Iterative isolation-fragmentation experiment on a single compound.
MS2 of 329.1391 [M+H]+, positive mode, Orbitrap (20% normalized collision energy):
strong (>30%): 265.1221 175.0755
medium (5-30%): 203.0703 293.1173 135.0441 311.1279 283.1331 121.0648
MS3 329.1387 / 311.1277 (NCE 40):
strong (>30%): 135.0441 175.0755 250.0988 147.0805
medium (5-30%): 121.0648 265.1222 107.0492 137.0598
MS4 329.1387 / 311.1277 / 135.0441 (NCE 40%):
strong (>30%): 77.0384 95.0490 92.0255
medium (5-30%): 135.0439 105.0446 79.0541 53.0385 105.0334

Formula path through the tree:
C19H21O5+, minus H2O gives C19H19O4+, minus C11H12O2 gives C8H7O2+
FORMULA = C19H20O5
NAME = 4,5-bis(2-methoxyphenyl)-5-oxopentanoic acid
SMILES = COc1ccccc1C(=O)C(CCC(=O)O)c1ccccc1OC
